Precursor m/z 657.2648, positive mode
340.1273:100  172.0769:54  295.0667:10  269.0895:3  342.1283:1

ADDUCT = [2M+Na]+
FORMULA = C16H19N3O4
FRAGMENTS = 340.1273 C16H19N3NaO4+, 172.0769 C11H10NO+
RDBE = 9
GROUPS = ester, amide, imide, aniline nitrogen, urea, benzene ring
SMILES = CCNC(=O)NC(=O)COC(=O)c1ccc(N2CC=CC2)cc1
INSTRUMENT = Bruker timsTOF Pro 2
COLLISION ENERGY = stepped 20/40/60 eV
CCS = 254.4
